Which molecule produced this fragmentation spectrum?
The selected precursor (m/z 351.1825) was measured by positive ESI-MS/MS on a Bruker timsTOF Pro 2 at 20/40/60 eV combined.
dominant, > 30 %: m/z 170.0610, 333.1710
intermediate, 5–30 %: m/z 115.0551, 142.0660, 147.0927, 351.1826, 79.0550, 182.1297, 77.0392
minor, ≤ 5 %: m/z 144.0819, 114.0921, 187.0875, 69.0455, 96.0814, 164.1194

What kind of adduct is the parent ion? [M+H]+. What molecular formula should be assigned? C20H22N4O2. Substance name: rac-N-[(1R,2R)-2-hydroxy-4-[(1H-pyrazol-1-yl)methyl]cyclopentyl]-4-phenyl-1H-pyrrole-3-carboxamide. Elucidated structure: O=C(NC1CC(Cn2cccn2)CC1O)c1c[nH]cc1-c1ccccc1.
